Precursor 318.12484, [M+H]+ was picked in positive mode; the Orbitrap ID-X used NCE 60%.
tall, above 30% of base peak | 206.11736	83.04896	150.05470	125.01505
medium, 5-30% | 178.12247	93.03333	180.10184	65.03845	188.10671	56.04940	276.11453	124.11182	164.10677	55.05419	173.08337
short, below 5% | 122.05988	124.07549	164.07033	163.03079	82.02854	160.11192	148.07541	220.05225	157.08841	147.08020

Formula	C18H20ClNO2
Name	4-(4-chlorophenyl)-1,7,7-trimethyl-4,6,7,8-tetrahydro-2,5(1H,3H)-quinolinedione
Smiles	CN1C(=O)CC(c2ccc(Cl)cc2)C2=C1CC(C)(C)CC2=O
